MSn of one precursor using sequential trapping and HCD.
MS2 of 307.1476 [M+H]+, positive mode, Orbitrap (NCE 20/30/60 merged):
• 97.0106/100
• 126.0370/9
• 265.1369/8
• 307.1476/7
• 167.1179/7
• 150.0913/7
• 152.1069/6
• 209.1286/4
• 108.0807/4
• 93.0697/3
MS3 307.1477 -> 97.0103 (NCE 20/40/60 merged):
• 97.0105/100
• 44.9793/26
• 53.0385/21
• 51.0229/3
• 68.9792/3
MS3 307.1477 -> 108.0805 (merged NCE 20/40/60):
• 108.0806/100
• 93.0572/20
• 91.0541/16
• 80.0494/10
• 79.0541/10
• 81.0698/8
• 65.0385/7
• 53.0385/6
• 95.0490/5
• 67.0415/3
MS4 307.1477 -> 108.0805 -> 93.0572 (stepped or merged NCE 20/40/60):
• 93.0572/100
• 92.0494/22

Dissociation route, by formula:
C16H23N2O2S+ -(C11H18N2O2)-> C5H5S+
C16H23N2O2S+ -(C9H13NO2S)-> C7H10N+ -(CH3)-> C6H7N+
Which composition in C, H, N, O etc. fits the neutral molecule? C16H22N2O2S
Can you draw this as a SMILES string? c1cscc1CN(C(C)=O)C1CC12CCN(C(C)=O)CC2
